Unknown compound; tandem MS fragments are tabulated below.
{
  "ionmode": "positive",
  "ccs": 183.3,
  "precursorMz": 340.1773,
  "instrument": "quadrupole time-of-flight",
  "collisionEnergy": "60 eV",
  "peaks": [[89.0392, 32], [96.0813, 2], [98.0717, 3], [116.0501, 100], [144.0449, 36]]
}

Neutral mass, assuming [M+H]+: 340.1773 - 1.0073 = 339.1700 Da.
Accurate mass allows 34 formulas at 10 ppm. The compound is C18H21N5O2 (+1.5 ppm, 11 rings plus double bonds).
Fragment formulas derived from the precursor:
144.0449 C9H6NO+, loss of C9H16N4O
116.0501 C8H6N+, loss of C10H16N4O2
89.0392 C7H5+, loss of C11H17N5O2
Pieces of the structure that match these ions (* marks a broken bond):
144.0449 *C(=O)c1ccc(C#N)cc1C
116.0501 *c1ccc(C#N)cc1C
89.0392 *c1ccc(*)c(C)c1
Final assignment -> 4-{3-hydroxy-3-[(4-methyl-4H-1,2,4-triazol-3-yl)methyl]piperidine-1-carbonyl}-3-methylbenzonitrile, C18H21N5O2, C1CCC(O)(Cc2nncn2C)CN1C(=O)c1ccc(C#N)cc1C
